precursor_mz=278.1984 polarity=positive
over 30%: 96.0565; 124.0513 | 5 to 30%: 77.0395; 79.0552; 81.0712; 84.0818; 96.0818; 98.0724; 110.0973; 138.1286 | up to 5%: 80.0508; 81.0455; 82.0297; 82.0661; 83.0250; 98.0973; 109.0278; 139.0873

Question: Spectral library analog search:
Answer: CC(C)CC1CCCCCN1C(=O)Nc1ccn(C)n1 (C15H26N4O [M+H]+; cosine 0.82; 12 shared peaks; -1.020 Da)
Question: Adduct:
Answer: [M+H]+
Question: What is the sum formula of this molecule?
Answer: C14H23N5O
Question: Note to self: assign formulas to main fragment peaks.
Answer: 124.0513 C5H6N3O+, 110.0973 C7H12N+, 98.0724 C4H8N3+, 96.0818 C6H10N+, 96.0565 C4H6N3+, 84.0818 C5H10N+, 81.0712 C6H9+, 79.0552 C6H7+
Question: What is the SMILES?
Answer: Cn1ccc(NC(=O)NCC2CCCCN2C2CC2)n1
Question: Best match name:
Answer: 1-[(1-cyclopropylpiperidin-2-yl)methyl]-3-(1-methyl-1H-pyrazol-3-yl)urea
Question: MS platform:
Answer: Bruker timsTOF Pro 2
Question: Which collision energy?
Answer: 60 eV
Question: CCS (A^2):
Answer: 166.7
